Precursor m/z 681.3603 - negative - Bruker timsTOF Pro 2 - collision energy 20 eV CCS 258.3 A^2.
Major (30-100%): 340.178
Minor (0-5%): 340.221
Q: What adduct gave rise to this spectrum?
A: [2M-H]-
Q: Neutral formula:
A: C18H23N5O2
Q: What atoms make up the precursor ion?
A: C36H45N10O4-
Q: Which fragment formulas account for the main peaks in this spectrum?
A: 340.178 C18H22N5O2-
